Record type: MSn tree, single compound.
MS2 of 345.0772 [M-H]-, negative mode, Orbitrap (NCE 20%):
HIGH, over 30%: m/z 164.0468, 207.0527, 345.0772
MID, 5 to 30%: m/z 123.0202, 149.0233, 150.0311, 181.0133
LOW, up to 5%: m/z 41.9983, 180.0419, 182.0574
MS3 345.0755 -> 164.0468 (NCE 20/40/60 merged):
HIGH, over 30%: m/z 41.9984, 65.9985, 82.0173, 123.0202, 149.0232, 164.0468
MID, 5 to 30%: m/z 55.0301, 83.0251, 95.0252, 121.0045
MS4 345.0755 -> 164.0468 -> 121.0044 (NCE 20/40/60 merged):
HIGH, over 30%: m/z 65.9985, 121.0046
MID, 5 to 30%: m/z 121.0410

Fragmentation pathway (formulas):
C16H14ClN4O3- -(C9H8ClNO)-> C7H6N3O2- -(C2H5N)-> C5HN2O2-
FORMULA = C16H15ClN4O3
SMILES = Cc1noc2ncn(CC(=O)NCCc3ccccc3Cl)c(=O)c12
NAME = N-[2-(2-CHLOROPHENYL)ETHYL]-2-{3-METHYL-4-OXO-4H,5H-[1,2]OXAZOLO[5,4-D]PYRIMIDIN-5-YL}ACETAMIDE
